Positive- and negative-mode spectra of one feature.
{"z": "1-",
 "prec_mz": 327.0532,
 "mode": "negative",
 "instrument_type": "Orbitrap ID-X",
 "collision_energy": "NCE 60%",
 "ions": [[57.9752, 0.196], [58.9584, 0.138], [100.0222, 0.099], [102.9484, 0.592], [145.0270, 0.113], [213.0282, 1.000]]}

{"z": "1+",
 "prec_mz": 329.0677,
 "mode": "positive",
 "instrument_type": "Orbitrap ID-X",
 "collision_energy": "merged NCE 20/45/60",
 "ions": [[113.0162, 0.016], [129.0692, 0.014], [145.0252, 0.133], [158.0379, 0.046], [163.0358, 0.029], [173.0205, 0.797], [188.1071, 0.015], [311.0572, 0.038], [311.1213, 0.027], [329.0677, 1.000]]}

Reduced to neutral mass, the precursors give 328.0605 from 327.0532 as [M-H]-, 328.0604 from 329.0677 as [M+H]+.
- Which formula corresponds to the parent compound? C13H11F3N4OS
- What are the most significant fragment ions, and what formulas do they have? from the [M-H]- precursor, 145.0270 C7H4F3-
- Top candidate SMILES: O=C(Nc1nnc2n1CCCS2)c1cccc(C(F)(F)F)c1
